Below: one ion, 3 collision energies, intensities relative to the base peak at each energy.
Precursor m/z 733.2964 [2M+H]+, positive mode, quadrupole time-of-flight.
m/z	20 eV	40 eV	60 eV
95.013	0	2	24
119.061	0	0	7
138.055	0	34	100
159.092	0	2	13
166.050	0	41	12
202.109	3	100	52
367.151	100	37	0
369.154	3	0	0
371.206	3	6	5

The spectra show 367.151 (C18H19N6O3+) as the strongest signal at low energy, with 138.055 (C7H8NO2+) taking its place at high energy.
formula	C18H18N6O3
smiles	CC(NC(=O)c1ccco1)C(=O)Nc1cccc(-c2nnnn2C2CC2)c1
name	N-[3-(1-cyclopropyl-1H-1,2,3,4-tetrazol-5-yl)phenyl]-2-[(furan-2-yl)formamido]propanamide
